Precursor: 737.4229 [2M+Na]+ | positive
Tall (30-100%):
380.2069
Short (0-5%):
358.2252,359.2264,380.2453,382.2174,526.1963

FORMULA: C19H27N5O2
INSTRUMENT: Bruker timsTOF Pro 2
COLLISION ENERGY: 60 eV
CCS: 263.5
